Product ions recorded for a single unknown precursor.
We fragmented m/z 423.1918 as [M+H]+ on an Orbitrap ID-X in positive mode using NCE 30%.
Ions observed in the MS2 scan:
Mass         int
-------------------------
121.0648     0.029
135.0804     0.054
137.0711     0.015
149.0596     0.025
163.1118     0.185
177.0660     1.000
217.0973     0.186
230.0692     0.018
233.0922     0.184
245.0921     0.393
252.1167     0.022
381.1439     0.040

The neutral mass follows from [M+H]+ as 423.1918 - 1.0073 = 422.1845 Da.
Note: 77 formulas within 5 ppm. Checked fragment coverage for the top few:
C17H26N8O3S -0.8 ppm, 98%
C24H26N2O5 +0.8 ppm, 98%
C22H28F2N2O2S +1.3 ppm, 98%
C21H27FN2O6 -1.9 ppm, 97%
Result: C24H26N2O5 (+0.8 ppm, RDBE 13). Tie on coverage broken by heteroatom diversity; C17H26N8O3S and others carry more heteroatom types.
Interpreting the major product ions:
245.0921 C13H13N2O3+, loss of C11H14O2
233.0922 C12H13N2O3+, loss of C12H14O2
217.0973 C12H13N2O2+, loss of C12H14O3
177.0660 C9H9N2O2+, loss of C15H18O3
163.1118 C11H15O+, loss of C13H12N2O4
Fragmentation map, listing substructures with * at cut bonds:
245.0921 *CC(=O)Nc1cc(NC(=O)c2ccco2)ccc1*
233.0922 *Nc1cc(NC(=O)c2ccco2)ccc1OC
177.0660 *CC(=O)Nc1cc(N*)ccc1OC
163.1118 *COc1cc(C)ccc1C(C)C
This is N-(3-{[(2-isopropyl-5-methylphenoxy)acetyl]amino}-4-methoxyphenyl)-2-furamide (C24H26N2O5): COc1ccc(NC(=O)c2ccco2)cc1NC(=O)COc1cc(C)ccc1C(C)C
